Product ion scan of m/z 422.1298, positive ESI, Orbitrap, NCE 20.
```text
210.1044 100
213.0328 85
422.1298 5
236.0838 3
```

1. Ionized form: [M+H]+
2. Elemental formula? C20H24ClN3O3S
3. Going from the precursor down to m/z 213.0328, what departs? C12H16ClN
4. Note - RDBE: 10
5. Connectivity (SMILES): CC1(c2ccc(Cl)cc2)CCN(C(=O)NCc2ncccc2S(C)(=O)=O)CC1
